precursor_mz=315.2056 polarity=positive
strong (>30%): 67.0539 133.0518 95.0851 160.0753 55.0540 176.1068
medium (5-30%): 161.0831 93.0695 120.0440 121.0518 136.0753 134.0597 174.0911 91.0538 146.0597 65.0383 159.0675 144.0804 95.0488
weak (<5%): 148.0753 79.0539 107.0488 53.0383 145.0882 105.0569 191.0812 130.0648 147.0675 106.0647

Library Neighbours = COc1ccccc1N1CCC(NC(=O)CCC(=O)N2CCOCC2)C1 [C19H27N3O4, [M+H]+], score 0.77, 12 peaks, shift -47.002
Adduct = [M+H]+
Neutral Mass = 314.1994
Formula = C19H26N2O2
Fragments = 133.0518 C8H7NO+, 95.0851 C7H11+, 67.0539 C5H7+
Rdbe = 8
Groups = amide, methoxy, aniline nitrogen, benzene ring, pyrrolidine
Smiles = c1cccc(N2CCC(NC(=O)C(C3CC3)C3CC3)C2)c1OC
Instrument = Orbitrap ID-X
Collision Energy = 60% (normalized)
